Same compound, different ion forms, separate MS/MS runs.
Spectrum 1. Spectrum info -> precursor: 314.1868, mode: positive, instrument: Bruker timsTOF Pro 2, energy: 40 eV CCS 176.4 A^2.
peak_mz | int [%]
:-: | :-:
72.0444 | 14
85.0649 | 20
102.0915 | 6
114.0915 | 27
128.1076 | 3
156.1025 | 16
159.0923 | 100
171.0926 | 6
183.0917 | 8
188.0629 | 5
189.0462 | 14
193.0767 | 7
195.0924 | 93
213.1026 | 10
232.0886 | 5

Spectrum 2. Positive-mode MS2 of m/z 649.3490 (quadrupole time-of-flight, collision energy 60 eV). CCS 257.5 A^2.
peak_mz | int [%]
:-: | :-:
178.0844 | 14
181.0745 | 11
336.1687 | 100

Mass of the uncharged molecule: 313.1795 from 314.1868 as [M+H]+, 313.1799 from 649.3490 as [2M+Na]+.
Formula: C18H23N3O2
Fragments: from the [2M+Na]+ precursor, 336.1687 C18H23N3NaO2+; 181.0745 C10H10N2Na+; 178.0844 C8H13NNaO2+
Name: 2,2-dimethyl-N-{2-[(2-methylquinolin-8-yl)carbamoyl]ethyl}propanamide
Smiles: Cc1ccc2cccc(NC(=O)CCNC(=O)C(C)(C)C)c2n1
